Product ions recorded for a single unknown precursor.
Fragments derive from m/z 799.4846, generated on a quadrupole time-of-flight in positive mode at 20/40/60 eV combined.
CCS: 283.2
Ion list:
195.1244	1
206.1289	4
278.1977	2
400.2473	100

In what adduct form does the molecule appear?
[2M+H]+
Label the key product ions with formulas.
206.1289 C11H16N3O+
Empirical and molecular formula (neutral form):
C20H29N7O2
RDBE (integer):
10
Inferred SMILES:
C1CN(C)CCN1c1cnn(C2CCCN(C(=O)c3cc(CC)n[nH]3)C2)c(=O)c1
